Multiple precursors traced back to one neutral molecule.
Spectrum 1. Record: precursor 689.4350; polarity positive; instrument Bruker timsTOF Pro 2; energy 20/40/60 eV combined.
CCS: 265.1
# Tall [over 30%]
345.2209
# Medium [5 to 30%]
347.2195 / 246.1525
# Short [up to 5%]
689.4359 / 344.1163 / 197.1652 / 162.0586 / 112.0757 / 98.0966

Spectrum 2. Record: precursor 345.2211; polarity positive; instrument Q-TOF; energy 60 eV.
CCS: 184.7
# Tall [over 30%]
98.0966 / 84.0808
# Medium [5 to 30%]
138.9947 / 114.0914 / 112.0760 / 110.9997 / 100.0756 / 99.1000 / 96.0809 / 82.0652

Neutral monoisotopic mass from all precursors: 344.2139 from 689.4350 as [2M+H]+, 344.2138 from 345.2211 as [M+H]+.
FORMULA	C17H32N2O3S
FRAGMENTS	from the [M+H]+ precursor, 100.0756 C5H10NO+, 98.0966 C6H12N+, 96.0809 C6H10N+, 84.0808 C5H10N+, 82.0652 C5H8N+
SMILES	CC(C)(C)CCS(=O)(=O)N1CCC(CN2CCCCC2=O)CC1
